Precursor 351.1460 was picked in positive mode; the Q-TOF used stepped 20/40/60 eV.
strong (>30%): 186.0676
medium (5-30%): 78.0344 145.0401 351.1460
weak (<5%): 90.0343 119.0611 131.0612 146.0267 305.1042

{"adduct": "[M+H]+", "candidate_formulas": "C12H23F4N2O3P (+1.4 ppm), C19H18N4O3 (+2.4 ppm), C14H27ClN4S2 (+6.2 ppm), C12H23FN6OS2 (+8.1 ppm); 74 CHNOPSFCl formulas within 10 ppm", "formula": "C19H18N4O3", "smiles": "CCOC(=O)c1ccccc1NC(=O)c1cnn(-c2ccccn2)c1C"}
